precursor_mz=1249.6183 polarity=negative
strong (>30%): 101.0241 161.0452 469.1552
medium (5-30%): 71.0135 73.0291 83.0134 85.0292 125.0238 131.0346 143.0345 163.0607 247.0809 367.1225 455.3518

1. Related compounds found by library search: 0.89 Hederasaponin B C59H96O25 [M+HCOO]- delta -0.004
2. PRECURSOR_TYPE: [M+HCOO]-
3. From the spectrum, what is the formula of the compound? C59H96O25
4. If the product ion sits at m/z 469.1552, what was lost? C42H68O13
5. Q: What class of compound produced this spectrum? Terpene glycosides
6. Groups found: ester, alcohol, glycoside
7. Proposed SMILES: CC1OC(OC2C(CO)OC(OC(=O)C34CCC(C)(C)CC3C3=CCC5C6(C)CCC(OC7OCC(O)C(O)C7OC7OC(CO)C(O)C(O)C7OC7OC(C)C(O)C(O)C7O)C(C)(C)C6CCC5(C)C3(C)CC4)C(O)C2O)C(O)C(O)C1O
8. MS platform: Orbitrap ID-X
9. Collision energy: stepped or merged NCE 15/20/60
